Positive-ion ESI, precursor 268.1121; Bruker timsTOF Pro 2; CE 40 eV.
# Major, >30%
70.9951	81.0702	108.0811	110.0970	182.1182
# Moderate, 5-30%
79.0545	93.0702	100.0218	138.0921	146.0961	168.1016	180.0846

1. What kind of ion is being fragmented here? [M+H]+
2. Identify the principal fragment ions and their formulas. 182.1182 C10H16NO2+, 110.0970 C7H12N+, 108.0811 C7H10N+, 81.0702 C6H9+, 79.0545 C6H7+
3. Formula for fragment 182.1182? C10H16NO2+
4. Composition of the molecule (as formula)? C12H17N3O2S
5. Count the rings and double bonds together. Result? 6
6. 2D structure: COC(=O)C12CCCC1CN(Cc1csnn1)C2
